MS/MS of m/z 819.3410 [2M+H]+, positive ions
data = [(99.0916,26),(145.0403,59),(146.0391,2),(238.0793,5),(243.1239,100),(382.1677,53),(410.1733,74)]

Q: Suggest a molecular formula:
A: C20H20FN7O2
Q: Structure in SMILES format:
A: O=C(CN1CCN(C(=O)c2cccc(-n3cnnn3)c2)CC1)Nc1cccc(F)c1
Q: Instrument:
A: Bruker timsTOF Pro 2
Q: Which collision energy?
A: 40 eV
Q: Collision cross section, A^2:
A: 269.9
